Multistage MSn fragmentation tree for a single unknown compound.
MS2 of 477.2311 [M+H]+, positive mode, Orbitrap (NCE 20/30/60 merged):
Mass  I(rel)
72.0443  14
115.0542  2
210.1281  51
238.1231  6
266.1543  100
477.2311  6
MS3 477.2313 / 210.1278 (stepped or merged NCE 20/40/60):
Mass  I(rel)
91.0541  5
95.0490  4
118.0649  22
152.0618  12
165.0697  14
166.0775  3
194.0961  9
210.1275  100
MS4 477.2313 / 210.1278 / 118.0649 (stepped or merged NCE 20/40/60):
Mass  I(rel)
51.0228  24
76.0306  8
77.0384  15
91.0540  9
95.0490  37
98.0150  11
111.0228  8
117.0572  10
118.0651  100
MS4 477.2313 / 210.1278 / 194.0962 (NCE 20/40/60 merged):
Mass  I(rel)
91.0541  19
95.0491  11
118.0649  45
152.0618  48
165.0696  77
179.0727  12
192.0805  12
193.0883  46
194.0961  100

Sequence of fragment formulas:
C29H34ClN2O2+, minus C14H18ClNO2 gives C15H16N+, minus CH4 gives C14H12N+
{"formula": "C29H33ClN2O2", "class": "Benzene and substituted derivatives / Diphenylmethanes", "smiles": "CN(C)C(=O)C(CCN1CCC(O)(c2ccc(Cl)cc2)CC1)(c1ccccc1)c1ccccc1", "name": "loperamide"}
